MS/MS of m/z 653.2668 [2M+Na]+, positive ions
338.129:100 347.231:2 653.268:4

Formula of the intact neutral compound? C17H18FN3O2
Which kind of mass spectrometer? Bruker timsTOF Pro 2
CE: 20 eV
Collision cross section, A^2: 257.7
